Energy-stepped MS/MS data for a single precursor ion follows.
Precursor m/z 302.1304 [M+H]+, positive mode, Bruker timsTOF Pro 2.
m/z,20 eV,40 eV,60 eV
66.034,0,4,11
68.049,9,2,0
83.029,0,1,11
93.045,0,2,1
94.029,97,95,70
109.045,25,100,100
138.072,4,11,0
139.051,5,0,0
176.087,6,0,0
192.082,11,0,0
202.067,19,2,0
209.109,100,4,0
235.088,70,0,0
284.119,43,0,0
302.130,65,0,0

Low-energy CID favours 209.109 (C11H14FN2O+), whereas high-energy CID favours 109.045 (C7H6F+).
Fragments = 284.119 C16H15FN3O+; 235.088 C12H12FN2O2+; 209.109 C11H14FN2O+; 192.082 C11H11FNO+; 138.072 C8H9FN+; 109.045 C7H6F+; 94.029 C5H4NO+; 66.034 C4H4N+
Formula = C16H16FN3O2
Smiles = C1CC(NC(=O)c2ccc[nH]2)C(=O)N1Cc1ccc(F)cc1
